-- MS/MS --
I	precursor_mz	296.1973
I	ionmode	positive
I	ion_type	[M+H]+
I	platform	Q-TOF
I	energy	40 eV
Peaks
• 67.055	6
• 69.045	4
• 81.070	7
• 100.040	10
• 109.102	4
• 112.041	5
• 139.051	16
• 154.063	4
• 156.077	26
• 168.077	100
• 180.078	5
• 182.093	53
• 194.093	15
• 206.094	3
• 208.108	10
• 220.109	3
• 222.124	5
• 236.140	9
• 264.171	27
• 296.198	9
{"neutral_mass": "295.1896", "precursor_ion": "C15H26N3O3+", "fragments": "264.171 C14H22N3O2+, 182.093 C8H12N3O2+, 168.077 C7H10N3O2+", "neutral_losses": "CH4O (methanol) to 264.171", "formula": "C15H25N3O3", "rdbe": "5", "groups": "methoxy, aniline nitrogen, pyrimidine", "smiles": "COCCC1CCCCN(c2nc(OC)cc(OC)n2)C1"}
